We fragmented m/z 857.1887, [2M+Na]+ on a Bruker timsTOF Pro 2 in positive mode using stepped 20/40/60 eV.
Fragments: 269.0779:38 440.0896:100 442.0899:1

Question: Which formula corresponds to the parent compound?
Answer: C19H19N3O6S
Question: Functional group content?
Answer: ester, methoxy, benzene ring, pyrazole
Question: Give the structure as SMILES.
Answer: CCOc1ccccc1C(=O)Oc1cc(N)n(S(=O)(=O)c2ccc(OC)cc2)n1
